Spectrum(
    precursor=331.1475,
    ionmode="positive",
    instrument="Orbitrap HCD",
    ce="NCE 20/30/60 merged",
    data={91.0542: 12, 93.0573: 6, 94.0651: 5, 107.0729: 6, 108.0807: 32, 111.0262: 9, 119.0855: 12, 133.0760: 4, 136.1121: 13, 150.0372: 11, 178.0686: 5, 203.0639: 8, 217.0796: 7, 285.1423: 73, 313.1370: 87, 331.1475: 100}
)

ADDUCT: [M+H]+
NEUTRAL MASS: 330.1402
PRECURSOR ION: C18H23N2O2S+
FRAGMENTS: 313.1370 C18H21N2OS+; 285.1423 C17H21N2S+; 217.0796 C12H13N2S+; 203.0639 C11H11N2S+; 150.0372 C8H8NS+; 108.0807 C7H10N+; 107.0729 C7H9N+; 91.0542 C7H7+
NEUTRAL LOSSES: H2O (water) to 313.1370, CH2O2 (formic acid (or H2O + CO)) to 285.1423
FORMULA: C18H22N2O2S
RDBE: 9
CLASS: Aniline and substituted anilines
GROUPS: lactone; aniline nitrogen; benzene ring; thiazole
SMILES: C(CC)C1CC(C)(c2csc(Nc3ccc(C)cc3)n2)OC1=O
NAME: 5-Methyl-3-propyl-5-(2-p-tolylamino-thiazol-4-yl)-dihydro-furan-2-one
